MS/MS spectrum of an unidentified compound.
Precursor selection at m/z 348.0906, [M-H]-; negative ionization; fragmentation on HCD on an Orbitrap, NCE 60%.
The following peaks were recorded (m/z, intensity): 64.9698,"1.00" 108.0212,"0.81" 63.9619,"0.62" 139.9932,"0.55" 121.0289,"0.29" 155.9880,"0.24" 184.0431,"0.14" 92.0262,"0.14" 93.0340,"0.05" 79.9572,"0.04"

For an [M-H]- ion, the uncharged species has mass 348.0906 + 1.0073 = 349.0979 Da.
Accurate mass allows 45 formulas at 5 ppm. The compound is C17H19NO5S (-1.5 ppm, 9 rings plus double bonds).
Top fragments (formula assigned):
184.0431 C8H10NO2S-, loss of C9H8O3
155.9880 C6H4O3S-, loss of C11H14NO2
139.9932 C6H4O2S-, loss of C11H14NO3
121.0289 C7H5O2-, loss of C10H13NO3S
108.0212 C6H4O2-, loss of C11H14NO3S
93.0340 C6H5O-, loss of C11H13NO4S
92.0262 C6H4O-, loss of C11H14NO4S
64.9698 HO2S-, loss of C17H17NO3
63.9619 O2S-, loss of C17H18NO3
Likely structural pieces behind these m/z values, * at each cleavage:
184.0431 *S(=O)(=O)N(C)Cc1ccccc1
121.0289 *c1ccc(*)c(C(=O)O)c1
It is 5-[benzyl(methyl)sulfamoyl]-2-ethoxybenzoic acid, C17H19NO5S; SMILES string CCOc1ccc(S(=O)(=O)N(C)Cc2ccccc2)cc1C(=O)O.
Heads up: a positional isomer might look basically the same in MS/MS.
